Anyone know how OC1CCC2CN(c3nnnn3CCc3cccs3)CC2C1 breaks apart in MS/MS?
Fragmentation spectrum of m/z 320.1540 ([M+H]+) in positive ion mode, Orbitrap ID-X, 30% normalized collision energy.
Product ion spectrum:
below 5%: 95.085 124.112 140.107 | 5-30%: 149.107 167.118 302.143 320.154 | above 30% of base peak: 111.026
